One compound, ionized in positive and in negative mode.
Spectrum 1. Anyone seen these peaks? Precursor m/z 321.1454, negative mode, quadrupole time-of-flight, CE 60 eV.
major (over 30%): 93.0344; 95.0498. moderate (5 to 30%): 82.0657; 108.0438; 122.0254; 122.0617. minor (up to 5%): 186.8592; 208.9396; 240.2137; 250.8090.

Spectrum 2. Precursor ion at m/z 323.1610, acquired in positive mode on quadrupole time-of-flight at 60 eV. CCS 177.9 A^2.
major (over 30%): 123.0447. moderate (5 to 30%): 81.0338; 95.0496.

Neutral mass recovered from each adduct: 322.1527 from 321.1454 as [M-H]-; 322.1537 from 323.1610 as [M+H]+.
Formula:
C16H22N2O5
Peak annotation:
from the [M-H]- precursor, 122.0254 C6H4NO2-; 108.0438 C6H6NO-; 95.0498 C6H7O-; 93.0344 C6H5O-; 82.0657 C5H8N-
Best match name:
3-[4-(2,5-dimethylfuran-3-carbonyl)piperazin-1-yl]oxolane-3-carboxylic acid
Top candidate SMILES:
Cc1cc(C(=O)N2CCN(C3(C(=O)O)CCOC3)CC2)c(C)o1
